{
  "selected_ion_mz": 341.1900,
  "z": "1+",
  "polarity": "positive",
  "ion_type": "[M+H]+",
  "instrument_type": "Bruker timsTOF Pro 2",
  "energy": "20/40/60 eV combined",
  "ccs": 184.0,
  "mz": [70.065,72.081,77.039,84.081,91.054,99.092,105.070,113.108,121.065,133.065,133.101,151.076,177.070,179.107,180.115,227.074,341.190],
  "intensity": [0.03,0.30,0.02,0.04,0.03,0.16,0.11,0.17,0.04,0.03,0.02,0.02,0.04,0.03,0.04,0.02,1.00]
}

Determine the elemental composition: C17H28N2O3S. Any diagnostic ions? 91.054 = benzyl/tropylium, 77.039 = phenyl. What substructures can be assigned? methoxy; tertiary amine; sulfonamide; benzene ring; piperazine. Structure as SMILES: CCN1CCN(S(=O)(=O)c2cc(C(C)C)c(C)cc2OC)CC1.
